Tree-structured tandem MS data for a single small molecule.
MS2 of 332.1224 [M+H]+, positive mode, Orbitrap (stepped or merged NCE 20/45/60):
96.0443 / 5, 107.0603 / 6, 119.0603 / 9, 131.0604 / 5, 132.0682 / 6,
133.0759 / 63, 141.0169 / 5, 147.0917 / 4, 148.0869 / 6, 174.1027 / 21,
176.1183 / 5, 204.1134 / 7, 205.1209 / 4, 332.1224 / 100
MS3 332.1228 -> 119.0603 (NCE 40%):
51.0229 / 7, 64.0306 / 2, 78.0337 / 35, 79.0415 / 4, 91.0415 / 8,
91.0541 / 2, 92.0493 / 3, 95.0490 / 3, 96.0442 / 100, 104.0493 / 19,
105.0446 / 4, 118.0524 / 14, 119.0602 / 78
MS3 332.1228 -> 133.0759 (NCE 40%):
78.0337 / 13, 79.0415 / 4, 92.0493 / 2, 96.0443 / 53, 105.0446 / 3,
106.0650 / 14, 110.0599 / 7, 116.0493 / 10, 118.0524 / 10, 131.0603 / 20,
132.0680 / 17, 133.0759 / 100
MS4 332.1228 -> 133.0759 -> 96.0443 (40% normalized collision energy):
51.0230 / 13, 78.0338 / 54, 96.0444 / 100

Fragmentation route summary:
C17H19FN3OS+ -(C10H12FNOS)-> C7H7N2+
C17H19FN3OS+ -(C9H10FNOS)-> C8H9N2+
formula: C17H18FN3OS
smiles: CN(C(=O)CSc1ccc(F)cc1)C1CN(c2ccccn2)C1
